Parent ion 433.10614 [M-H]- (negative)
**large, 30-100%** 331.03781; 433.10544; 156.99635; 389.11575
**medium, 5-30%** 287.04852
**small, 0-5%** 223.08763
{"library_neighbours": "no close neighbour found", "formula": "C20H22N2O7S", "precursor_ion": "C20H21N2O7S-", "neutral_losses": "CO2 (carbon dioxide) to 389.11575", "class": "Benzene and substituted derivatives / Benzoic acids and derivatives", "groups": "carboxylic acid; ester; amide; aniline nitrogen; sulfonamide; benzene ring", "smiles": "CC(C)(C)C(=O)Oc1ccc(S(=O)(=O)Nc2ccccc2C(=O)NCC(=O)O)cc1", "name": "Sivelestat", "instrument": "Orbitrap ID-X", "collision_energy": "20% (normalized)"}
